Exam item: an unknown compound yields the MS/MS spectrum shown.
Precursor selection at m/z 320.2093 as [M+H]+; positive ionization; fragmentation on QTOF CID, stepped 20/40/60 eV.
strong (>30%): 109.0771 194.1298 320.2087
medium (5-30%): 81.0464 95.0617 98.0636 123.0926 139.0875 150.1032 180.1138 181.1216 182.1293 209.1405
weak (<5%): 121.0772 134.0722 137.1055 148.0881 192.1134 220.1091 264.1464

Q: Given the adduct [M+H]+, what is the neutral mass? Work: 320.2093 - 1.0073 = 319.2020 Da.
12 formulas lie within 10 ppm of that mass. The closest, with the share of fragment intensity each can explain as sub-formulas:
C13H26FN5O3 +0.2 ppm, 44%
C16H25N5O2 +3.8 ppm, 97%
C11H23F2N9 -7.6 ppm, 90%
C13H26F5N3 -8.4 ppm, 51%
Assigned: C16H25N5O2; ppm error +3.8; rings + double bonds 7.
Identify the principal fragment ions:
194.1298 C10H16N3O+, loss of C6H10N2O
182.1293 C9H16N3O+, loss of C7H10N2O
150.1032 C8H12N3+, loss of C8H14N2O2
123.0926 C7H11N2+, loss of C9H15N3O2
109.0771 C6H9N2+, loss of C10H17N3O2
95.0617 C5H7N2+, loss of C11H19N3O2
81.0464 C4H5N2+, loss of C12H21N3O2
The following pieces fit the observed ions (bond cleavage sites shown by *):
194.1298 *CN1CCOC(c2cnn(CC)c2)C1
182.1293 *N1CCOC(c2cnn(CC)c2)C1
123.0926 *CC(*)c1cnn(CC)c1
109.0771 *C(*)c1cnn(CC)c1
Annotation: CCn1cc(C2CN(Cc3nc(C(C)(C)C)no3)CCO2)cn1, C16H25N5O2
